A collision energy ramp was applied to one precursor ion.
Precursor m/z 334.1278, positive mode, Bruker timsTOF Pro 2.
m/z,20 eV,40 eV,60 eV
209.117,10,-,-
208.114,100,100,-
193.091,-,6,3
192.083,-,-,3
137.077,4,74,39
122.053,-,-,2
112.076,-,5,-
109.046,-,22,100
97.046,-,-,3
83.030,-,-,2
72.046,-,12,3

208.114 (C12H15FNO+) rules the low-energy spectrum, and 109.046 (C7H6F+) rules the high-energy one.
Q: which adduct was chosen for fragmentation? [M+H]+
Formula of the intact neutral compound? C18H20FNO2S
SMILES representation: CC(C)(C(=O)NCCS(=O)c1ccccc1)c1ccc(F)cc1
